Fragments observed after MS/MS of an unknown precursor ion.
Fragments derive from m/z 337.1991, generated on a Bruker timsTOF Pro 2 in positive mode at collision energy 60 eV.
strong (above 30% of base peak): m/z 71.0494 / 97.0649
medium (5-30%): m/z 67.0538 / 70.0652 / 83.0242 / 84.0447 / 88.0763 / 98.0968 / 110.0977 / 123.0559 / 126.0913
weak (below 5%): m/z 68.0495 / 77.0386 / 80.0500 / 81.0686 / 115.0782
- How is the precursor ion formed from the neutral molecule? [M+H]+
- Monoisotopic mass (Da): 336.1910
- Parent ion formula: C15H25N6O3+
- Product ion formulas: 98.0968 C6H12N+; 97.0649 C6H9O+; 88.0763 C4H10NO+; 84.0447 C4H6NO+; 83.0242 C3H3N2O+; 71.0494 C4H7O+; 70.0652 C4H8N+; 67.0538 C5H7+
- Assignment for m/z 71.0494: C4H7O+
- Interpret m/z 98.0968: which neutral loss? C9H13N5O3
- Composition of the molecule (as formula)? C15H24N6O3
- RDB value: 7
- Detected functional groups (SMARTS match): urea, morpholine
- Proposed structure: CC1CN(C(=O)NCc2nnnn2C2CC2)CC2(CCOC2C)O1
